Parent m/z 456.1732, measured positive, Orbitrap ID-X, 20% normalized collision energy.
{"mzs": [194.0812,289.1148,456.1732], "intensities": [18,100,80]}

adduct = [M]+
formula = C28H27NO3P+
groups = amide, phenol, methoxy, benzene ring
smiles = COc1cc(C(=O)NCC[P+](c2ccccc2)(c2ccccc2)c2ccccc2)ccc1O
